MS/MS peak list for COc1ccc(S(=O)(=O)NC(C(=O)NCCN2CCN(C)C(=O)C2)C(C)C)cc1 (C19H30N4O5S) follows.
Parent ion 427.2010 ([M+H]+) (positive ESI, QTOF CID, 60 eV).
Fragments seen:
70.0649	46	C4H8N+
72.0445	122	C3H6NO+
72.0809	65	C4H10N+
77.0385	455	C6H5+
79.0539	57	C6H7+
92.0260	187
95.0490	30	C6H7O+
107.0495	944	C7H7O+
113.1078	61	C6H13N2+
123.0444	522
135.0557	193	C7H7N2O+
141.1024	133	C7H13N2O+
155.0160	56	C7H7O2S+
171.0116	999	C7H7O3S+
173.0090	68
242.0841	50	C11H16NO3S+
Ion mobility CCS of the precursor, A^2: 200.0
